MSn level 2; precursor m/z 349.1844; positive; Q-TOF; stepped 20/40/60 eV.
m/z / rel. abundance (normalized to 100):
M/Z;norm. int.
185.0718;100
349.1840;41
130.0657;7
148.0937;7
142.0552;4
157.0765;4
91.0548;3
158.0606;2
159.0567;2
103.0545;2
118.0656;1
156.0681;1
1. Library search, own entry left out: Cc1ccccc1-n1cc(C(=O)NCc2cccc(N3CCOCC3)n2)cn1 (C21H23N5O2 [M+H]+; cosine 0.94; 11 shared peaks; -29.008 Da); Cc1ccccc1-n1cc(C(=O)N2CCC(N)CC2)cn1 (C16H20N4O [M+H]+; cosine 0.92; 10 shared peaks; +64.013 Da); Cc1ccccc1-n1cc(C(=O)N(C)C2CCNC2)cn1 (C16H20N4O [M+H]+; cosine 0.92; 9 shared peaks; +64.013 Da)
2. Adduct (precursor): [M+H]+
3. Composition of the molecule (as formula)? C18H22F2N4O
4. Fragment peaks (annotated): 185.0718 C11H9N2O+, 148.0937 C7H12F2N+, 142.0552 C6H7FN2O+
5. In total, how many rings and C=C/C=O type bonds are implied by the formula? 9
6. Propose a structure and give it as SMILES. c1(-n2cc(C(=O)NC3CCN(CC(F)F)CC3)cn2)ccccc1C
